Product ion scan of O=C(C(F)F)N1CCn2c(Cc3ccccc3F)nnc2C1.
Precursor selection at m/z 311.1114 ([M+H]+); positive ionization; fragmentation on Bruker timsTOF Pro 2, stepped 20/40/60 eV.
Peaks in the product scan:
m/z	Relative intensity	ion
83.0295	3
109.0451	71	C7H6F+
136.0562	16
162.0718	3
190.0782	26
311.1121	100	C14H14F3N4O+
Ion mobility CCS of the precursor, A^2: 165.6
